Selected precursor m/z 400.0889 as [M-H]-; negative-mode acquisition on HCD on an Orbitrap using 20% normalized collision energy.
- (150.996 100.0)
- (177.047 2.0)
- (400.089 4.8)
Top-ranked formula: C20H20ClN3O2S. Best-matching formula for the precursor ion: C20H19ClN3O2S-. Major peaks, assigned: 150.996 C8H4ClO-. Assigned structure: O=C(NCCn1cnc2ccsc2c1=O)C1(c2ccc(Cl)cc2)CCCC1.
